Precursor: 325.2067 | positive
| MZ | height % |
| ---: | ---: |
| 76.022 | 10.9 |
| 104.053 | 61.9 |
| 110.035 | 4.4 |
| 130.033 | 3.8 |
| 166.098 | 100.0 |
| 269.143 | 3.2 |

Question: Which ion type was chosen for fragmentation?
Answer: [M+H]+
Question: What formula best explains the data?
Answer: C16H28N4OS
Question: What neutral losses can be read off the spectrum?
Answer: C4H8 (butene) to 269.143
Question: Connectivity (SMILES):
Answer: CC(C)(C)c1cc(NC(=O)N2CCSCC2)n(C(C)(C)C)n1
Question: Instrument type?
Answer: Bruker timsTOF Pro 2
Question: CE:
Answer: 40 eV
